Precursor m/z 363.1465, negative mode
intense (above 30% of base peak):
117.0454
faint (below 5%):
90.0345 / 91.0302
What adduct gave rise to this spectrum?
[M-H]-
Molecular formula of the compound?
C20H20N4O3
Assign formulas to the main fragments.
117.0454 C7H5N2-
Output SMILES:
Cc1ccc(NC(=O)c2cnc3ccccn23)cc1C(=O)N1CCOCC1
Which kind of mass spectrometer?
Bruker timsTOF Pro 2
CE:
60 eV
CCS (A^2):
192.2
